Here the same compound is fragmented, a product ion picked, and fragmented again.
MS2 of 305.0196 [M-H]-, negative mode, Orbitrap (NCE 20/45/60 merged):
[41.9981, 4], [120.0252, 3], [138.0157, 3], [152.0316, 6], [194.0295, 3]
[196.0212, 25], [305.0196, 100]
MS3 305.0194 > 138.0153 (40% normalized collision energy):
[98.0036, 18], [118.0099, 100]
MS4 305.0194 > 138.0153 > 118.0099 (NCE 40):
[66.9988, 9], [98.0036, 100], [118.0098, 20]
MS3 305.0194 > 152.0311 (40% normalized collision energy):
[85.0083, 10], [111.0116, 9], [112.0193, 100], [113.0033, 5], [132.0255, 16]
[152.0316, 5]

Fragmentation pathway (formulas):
C14H7F2N2O2S- -(C7H5NO2S)-> C7H2F2N- -(FH)-> C7HFN-
formula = C14H8F2N2O2S
smiles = O=C(Nc1cc(-c2cccs2)no1)c1cc(F)cc(F)c1
name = 3,5-DIFLUORO-N-[3-(THIOPHEN-2-YL)-1,2-OXAZOL-5-YL]BENZAMIDE
